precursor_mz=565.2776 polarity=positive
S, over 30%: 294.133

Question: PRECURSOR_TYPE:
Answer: [2M+Na]+
Question: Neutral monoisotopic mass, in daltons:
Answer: 271.1433
Question: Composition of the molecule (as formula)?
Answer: C14H17N5O
Question: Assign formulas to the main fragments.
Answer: 294.133 C14H17N5NaO+
Question: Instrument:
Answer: Bruker timsTOF Pro 2
Question: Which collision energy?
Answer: stepped 20/40/60 eV
Question: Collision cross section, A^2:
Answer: 225.9
